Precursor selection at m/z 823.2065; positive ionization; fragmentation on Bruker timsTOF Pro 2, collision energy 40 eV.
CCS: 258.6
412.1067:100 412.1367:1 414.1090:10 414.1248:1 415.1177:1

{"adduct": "[2M+H]+", "formula": "C19H17N5O4S"}
